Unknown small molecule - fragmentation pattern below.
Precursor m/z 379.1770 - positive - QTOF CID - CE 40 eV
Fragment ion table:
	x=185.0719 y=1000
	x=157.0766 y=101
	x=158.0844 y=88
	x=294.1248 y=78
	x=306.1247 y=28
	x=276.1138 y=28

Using [M+H]+, the arithmetic 379.1770 - 1.0073 gives 378.1697 Da for M.
Neutral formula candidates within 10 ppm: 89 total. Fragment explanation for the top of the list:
C14H22N10OS -0.4 ppm, 100%
C21H22N4O3 +1.4 ppm, 100%
C19H27N2O4P -3.0 ppm, 100%
C20H27ClN2O3 -3.4 ppm, 100%
C16H23ClN8O +3.7 ppm, 100%
Tied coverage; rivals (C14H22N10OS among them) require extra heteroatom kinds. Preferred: C21H22N4O3, +1.4 ppm, RDBE 13.
MS2 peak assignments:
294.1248 C17H16N3O2+, loss of C4H7NO
185.0719 C11H9N2O+, loss of C10H14N2O2
158.0844 C10H10N2+, loss of C11H13N2O3
157.0766 C10H9N2+, loss of C11H14N2O3
Possible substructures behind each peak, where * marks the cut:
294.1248 *Oc1ccc(NC(=O)c2ccc3nc(C)c(C)nc3c2)cc1
185.0719 *C(=O)c1ccc2nc(C)c(C)nc2c1
158.0844 *c1ccc2nc(C)c(C)nc2c1
157.0766 *c1ccc2nc(C)c(C)nc2c1
On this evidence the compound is N-{4-[(ethylcarbamoyl)methoxy]phenyl}-2,3-dimethylquinoxaline-6-carboxamide (C21H22N4O3), SMILES O(CC(=O)NCC)c1ccc(NC(=O)c2ccc3nc(C)c(C)nc3c2)cc1.
